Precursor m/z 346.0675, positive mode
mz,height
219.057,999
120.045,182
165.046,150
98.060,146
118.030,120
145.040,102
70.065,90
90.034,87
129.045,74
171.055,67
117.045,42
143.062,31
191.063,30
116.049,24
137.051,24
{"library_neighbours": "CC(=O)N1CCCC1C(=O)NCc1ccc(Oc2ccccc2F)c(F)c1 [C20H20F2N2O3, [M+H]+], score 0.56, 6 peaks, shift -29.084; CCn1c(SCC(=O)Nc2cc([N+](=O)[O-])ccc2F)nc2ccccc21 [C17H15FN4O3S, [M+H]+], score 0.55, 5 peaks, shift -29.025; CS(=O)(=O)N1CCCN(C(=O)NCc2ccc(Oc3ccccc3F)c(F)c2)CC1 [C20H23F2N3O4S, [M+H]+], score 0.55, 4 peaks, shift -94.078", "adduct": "[M+H]+", "formula": "C13H13F2N3O4S", "precursor_ion": "C13H14F2N3O4S+", "fragments": "171.055 C10H7N2O+; 165.046 C8H6FN2O+; 129.045 C8H5N2+; 117.045 C7H5N2+; 70.065 C4H8N+", "smiles": "c1(OC(F)F)ccccc1-c1noc(C2CCN(C)S2(=O)=O)n1", "instrument": "Bruker timsTOF Pro 2", "collision_energy": "40 eV", "ccs": "167.1"}
